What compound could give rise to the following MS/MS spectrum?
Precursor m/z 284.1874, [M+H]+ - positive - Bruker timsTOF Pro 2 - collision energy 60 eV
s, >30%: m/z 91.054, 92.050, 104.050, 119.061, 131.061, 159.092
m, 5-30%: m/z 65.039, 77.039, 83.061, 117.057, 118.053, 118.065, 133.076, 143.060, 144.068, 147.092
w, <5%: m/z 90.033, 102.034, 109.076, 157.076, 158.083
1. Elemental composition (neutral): C16H21N5
2. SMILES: CCn1c(CNCCn2cc(C)cn2)nc2ccccc21
